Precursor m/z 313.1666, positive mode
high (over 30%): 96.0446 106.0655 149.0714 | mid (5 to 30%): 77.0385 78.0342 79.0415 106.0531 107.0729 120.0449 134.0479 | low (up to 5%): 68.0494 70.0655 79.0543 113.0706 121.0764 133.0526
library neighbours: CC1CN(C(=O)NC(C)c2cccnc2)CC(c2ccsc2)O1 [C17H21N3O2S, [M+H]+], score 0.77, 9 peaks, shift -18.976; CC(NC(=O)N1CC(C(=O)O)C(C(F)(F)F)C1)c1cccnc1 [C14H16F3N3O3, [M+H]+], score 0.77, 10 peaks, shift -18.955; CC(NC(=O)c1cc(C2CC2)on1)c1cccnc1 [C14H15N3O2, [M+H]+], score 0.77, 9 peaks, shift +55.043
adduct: [M+H]+
formula: C17H20N4O2
diagnostic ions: 70.0655 = pyrrolinium (proline/pyrrolidine immonium)
groups: urea, pyridine, pyrrolidine
smiles: c1ncccc1OC1CCN(C(=O)NC(C)c2cccnc2)C1
instrument: Bruker timsTOF Pro 2
collision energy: 60 eV
ccs: 166.8
